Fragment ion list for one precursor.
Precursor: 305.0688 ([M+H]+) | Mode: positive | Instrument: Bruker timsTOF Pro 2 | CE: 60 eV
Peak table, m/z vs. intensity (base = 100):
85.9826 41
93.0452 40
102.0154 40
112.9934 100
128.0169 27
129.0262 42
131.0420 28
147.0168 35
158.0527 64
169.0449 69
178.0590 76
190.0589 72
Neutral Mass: 304.0606
Formula: C11H11F3N4OS
Smiles: COc1cc(CN(C)c2nccc(C(F)(F)F)n2)sn1
